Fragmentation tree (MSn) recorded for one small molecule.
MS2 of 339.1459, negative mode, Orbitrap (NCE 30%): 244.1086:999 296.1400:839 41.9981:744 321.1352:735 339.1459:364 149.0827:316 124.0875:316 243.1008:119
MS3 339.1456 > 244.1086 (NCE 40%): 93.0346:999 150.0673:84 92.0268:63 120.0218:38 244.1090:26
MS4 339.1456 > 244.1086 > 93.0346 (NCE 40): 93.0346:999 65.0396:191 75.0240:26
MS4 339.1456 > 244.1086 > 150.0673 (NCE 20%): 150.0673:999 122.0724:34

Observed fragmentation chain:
C18H19N4O3- -(C5H5NO)-> C13H14N3O2- -(C7H9N3O)-> C6H5O-
C18H19N4O3- -(C5H5NO)-> C13H14N3O2- -(C6H6O)-> C7H8N3O-
Which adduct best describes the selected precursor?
[M-H]-
Empirical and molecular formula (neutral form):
C18H20N4O3
Structural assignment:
C#CCCOc1ccc(C(=O)Nc2c(C(N)=O)n[nH]c2C(C)C)cc1
